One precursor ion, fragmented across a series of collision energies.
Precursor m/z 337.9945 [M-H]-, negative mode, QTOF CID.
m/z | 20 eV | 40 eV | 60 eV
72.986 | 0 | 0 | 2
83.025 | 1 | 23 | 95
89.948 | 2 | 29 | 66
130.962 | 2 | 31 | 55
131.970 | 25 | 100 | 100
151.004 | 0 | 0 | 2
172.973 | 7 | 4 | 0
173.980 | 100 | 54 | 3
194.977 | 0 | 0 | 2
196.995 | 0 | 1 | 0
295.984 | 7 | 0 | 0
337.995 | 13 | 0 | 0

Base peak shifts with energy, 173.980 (C4H4N3OS2-) first, then 131.970 (C2H2N3S2-) at the top of the ramp.
Fragments	173.980 C4H4N3OS2-, 131.970 C2H2N3S2-
Formula	C12H10ClN5OS2
Smiles	N(C(C)=O)c1nnc(SCc2nc3cc(Cl)ccc3[nH]2)s1
